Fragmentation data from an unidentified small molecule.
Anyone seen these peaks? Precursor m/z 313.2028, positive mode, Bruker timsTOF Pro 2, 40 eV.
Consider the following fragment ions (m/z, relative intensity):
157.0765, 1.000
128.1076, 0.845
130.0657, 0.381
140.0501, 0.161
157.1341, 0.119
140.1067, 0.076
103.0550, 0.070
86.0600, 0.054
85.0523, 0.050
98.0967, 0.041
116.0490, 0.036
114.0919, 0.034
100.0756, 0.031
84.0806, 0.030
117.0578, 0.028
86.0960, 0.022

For [M+H]+ the neutral molecule weighs 313.2028 - 1.0073 = 312.1955.
Filtering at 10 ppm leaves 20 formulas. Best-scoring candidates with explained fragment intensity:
C18H24N4O +1.6 ppm, 92%
C15H25FN4O2 -2.0 ppm, 40%
C8H22F2N10O +2.9 ppm, 84%
Most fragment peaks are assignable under C18H24N4O, so it is kept (+1.6 ppm, RDBE 9).
The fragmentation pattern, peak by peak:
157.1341 C8H17N2O+, loss of C10H8N2
157.0765 C10H9N2+, loss of C8H16N2O
140.1067 C8H14NO+, loss of C10H11N3
140.0501 C10H6N+, loss of C8H19N3O
128.1076 C7H14NO+, loss of C11H11N3
114.0919 C6H12NO+, loss of C12H13N3
100.0756 C5H10NO+, loss of C13H15N3; methylene-morpholinium
98.0967 C6H12N+, loss of C12H13N3O
86.0600 C4H8NO+, loss of C14H17N3
Product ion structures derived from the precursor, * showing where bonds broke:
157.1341 *NCC1CN(C2CC2)CCO1
157.0765 *Cc1c[nH]nc1-c1ccccc1
140.1067 *CC1CN(C2CC2)CCO1
128.1076 *C1CN(C2CC2)CCO1
Match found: C18H24N4O / c1ccc(-c2n[nH]cc2CNCC2CN(C3CC3)CCO2)cc1
